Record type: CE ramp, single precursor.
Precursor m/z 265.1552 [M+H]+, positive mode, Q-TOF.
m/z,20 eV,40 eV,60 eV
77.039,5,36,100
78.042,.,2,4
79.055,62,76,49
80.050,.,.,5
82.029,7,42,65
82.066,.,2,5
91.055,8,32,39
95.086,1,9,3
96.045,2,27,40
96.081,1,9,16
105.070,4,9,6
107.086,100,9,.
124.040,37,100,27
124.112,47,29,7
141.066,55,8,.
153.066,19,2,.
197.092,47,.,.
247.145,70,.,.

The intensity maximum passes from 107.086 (C8H11+) at low energy to 77.039 (C6H5+) at high energy.
1. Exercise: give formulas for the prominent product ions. 247.145 C14H19N2O2+; 197.092 C9H13N2O3+; 153.066 C7H9N2O2+; 141.066 C6H9N2O2+; 124.112 C8H14N+; 124.040 C6H6NO2+; 107.086 C8H11+; 96.081 C6H10N+
2. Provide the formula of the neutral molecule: C14H20N2O3
3. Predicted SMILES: C1CC(O)CC2(CCC2)N1C(=O)Cc1cc(C)no1
